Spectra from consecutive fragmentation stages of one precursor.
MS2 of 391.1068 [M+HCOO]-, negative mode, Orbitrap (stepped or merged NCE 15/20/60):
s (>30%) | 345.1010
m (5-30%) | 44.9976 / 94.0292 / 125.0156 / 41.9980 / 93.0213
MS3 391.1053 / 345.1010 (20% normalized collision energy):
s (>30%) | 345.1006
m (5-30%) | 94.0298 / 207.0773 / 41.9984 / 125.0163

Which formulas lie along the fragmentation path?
C19H20ClN2O5-, minus CH2O2 gives C18H18ClN2O3-
Formula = C18H19ClN2O3
Smiles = O=C(NCCc1ccc(Cl)cc1)c1ccnc(OC2CCOC2)c1
